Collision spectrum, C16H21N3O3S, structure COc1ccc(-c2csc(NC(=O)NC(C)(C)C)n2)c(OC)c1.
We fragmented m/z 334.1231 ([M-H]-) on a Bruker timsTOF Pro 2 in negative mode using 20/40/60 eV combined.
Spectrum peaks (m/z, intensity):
Strong: m/z 188.005,235.055 [C11H11N2O2S-]
Medium: m/z 203.028 [C10H7N2OS-],334.124 [C16H20N3O3S-]
Weak: m/z 172.028,173.017 [C9H5N2S-],174.025,187.052,220.032 [C10H8N2O2S-]
